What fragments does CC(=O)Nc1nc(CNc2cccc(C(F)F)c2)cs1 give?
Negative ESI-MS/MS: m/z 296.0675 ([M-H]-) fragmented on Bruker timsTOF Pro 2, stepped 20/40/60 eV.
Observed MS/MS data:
{83.025, 137}
{102.035, 348} = C7H4N-
{111.002, 23} = C4H3N2S-
{122.041, 113} = C7H5FN-
{141.013, 39} = C5H5N2OS-
{142.047, 311} = C7H6F2N-
{154.021, 24}
{220.069, 88}
{254.056, 45} = C11H10F2N3S-
{262.079, 26}
{296.067, 1000} = C13H12F2N3OS-
